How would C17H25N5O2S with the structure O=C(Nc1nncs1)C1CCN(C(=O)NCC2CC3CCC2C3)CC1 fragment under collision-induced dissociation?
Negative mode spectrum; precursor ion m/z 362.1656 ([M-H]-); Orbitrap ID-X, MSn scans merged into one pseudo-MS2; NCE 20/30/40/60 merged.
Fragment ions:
40.007;60 [CN2-] 41.014;65 [CHN2-] 57.976;128 68.002;127 [C2N2O-] 152.083;999 [C7H10N3O-] 211.066;258 [C8H11N4OS-]
